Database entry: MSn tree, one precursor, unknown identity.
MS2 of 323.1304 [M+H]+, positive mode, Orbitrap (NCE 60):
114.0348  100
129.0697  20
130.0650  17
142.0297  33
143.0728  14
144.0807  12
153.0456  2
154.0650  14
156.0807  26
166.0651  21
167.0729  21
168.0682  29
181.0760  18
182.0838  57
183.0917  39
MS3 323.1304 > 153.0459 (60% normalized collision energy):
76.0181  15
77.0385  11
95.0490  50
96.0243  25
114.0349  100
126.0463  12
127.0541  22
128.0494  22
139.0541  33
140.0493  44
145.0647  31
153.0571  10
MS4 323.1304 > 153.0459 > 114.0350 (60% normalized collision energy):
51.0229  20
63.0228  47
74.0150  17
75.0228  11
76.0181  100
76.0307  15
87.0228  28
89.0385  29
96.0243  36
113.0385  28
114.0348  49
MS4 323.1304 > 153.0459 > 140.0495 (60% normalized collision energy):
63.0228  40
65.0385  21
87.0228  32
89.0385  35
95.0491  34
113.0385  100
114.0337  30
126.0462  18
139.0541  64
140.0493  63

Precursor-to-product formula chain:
C18H16FN4O+ -(C11H10N2)-> C7H6FN2O+ -(C2HN)-> C5H5FNO+
Give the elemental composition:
C18H15FN4O
Write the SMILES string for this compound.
O=C(c1ccc(F)cn1)N1CCc2c(cnn2-c2ccccc2)C1
